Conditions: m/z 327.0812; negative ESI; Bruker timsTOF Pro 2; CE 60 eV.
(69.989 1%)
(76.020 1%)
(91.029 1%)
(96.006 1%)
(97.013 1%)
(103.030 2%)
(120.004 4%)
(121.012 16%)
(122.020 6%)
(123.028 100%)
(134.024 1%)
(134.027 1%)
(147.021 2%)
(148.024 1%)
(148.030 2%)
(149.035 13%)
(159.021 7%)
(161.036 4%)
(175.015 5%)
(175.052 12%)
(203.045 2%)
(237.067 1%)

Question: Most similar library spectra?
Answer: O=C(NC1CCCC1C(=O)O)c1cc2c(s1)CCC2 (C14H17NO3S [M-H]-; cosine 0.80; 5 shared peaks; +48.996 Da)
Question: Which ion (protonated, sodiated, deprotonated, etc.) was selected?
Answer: [M-H]-
Question: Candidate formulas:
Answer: C17H16N2O3S (+1.0 ppm), C14H20ClF3OS (+2.8 ppm), C12H16F4N2O2S (+4.9 ppm), C10H13FN8O2S (+5.7 ppm); 77 CHNOPSFCl formulas within 10 ppm
Question: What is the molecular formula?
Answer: C17H16N2O3S
Question: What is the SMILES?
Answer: CC1Oc2ccc(NC(=O)c3cc4c(s3)CCC4)cc2NC1=O
